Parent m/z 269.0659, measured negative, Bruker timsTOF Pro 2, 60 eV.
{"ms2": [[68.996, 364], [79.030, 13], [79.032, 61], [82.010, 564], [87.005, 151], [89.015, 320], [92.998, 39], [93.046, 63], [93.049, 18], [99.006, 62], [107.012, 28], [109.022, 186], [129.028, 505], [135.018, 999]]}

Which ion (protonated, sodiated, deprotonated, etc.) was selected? [M-H]-
Exact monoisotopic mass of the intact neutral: 270.0728
Which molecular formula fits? C11H9F3N4O
Can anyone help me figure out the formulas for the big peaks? 135.018 C4H2F3N2-; 93.046 C5H5N2-; 68.996 CF3-
Structure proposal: O=C(Cn1ccc(C(F)(F)F)n1)Nc1cccnc1
Compound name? N-(pyridin-3-yl)-2-[3-(trifluoromethyl)-1H-pyrazol-1-yl]acetamide
